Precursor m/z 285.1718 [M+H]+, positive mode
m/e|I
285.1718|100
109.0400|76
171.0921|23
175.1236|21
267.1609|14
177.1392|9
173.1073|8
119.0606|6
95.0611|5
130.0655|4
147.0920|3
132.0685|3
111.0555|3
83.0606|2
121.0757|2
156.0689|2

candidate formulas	C8H22ClFN8 (+1.8 ppm), C16H20N4O (+2.9 ppm), C14H25N2O2P (-3.0 ppm), C12H26ClFN2O2 (-7.6 ppm), C9H17FN10 (+8.3 ppm); 16 CHNOPSFCl formulas within 10 ppm
formula	C16H20N4O
precursor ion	C16H21N4O+
fragments	267.1609 C16H19N4+; 177.1392 C11H17N2+; 175.1236 C11H15N2+; 173.1073 C11H13N2+; 171.0921 C11H11N2+; 130.0655 C9H8N+; 119.0606 C7H7N2+; 109.0400 C5H5N2O+
rdbe	9
smiles	Cc1cc(C(=O)Nc2ccccc2N2CCCCC2)[nH]n1
instrument	Bruker timsTOF Pro 2
collision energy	stepped 20/40/60 eV
ccs	166.0
